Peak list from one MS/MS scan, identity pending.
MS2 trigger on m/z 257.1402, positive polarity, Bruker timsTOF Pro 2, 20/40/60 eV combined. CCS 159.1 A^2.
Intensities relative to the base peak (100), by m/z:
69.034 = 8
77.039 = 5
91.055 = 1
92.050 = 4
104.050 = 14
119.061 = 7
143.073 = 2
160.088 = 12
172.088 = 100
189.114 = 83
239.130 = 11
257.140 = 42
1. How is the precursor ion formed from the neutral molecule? [M+H]+
2. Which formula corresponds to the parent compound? C14H16N4O
3. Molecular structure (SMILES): O=C(NCCc1nc(-c2ccccc2)n[nH]1)C1CC1
